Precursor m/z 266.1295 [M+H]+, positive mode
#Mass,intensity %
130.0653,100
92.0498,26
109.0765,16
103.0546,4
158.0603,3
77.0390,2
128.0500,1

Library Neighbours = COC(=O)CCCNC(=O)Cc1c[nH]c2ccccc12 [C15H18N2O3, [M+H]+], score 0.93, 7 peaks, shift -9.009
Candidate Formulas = C16H15N3O (+2.7 ppm), C11H21FNO3P (-7.9 ppm), C9H12FN9 (+8.5 ppm); 12 CHNOPSFCl formulas within 10 ppm
Formula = C16H15N3O
Smiles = O=C(Cc1c[nH]c2ccccc12)NCc1ccccn1
Instrument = Bruker timsTOF Pro 2
Collision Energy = 40 eV
Ccs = 163.2
